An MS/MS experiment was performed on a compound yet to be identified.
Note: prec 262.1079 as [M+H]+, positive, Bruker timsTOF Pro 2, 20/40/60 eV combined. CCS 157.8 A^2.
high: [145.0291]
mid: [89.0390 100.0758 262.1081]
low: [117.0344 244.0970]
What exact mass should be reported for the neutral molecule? 261.1001. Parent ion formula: C14H16NO4+. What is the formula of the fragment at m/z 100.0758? C5H10NO+. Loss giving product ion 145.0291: C5H11NO2. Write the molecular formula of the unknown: C14H15NO4. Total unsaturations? 8. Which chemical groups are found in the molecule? amide; alcohol; benzene ring; pyrrolidine; furan. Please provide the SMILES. O=C(c1coc2ccccc12)N1CC(O)CC1CO.
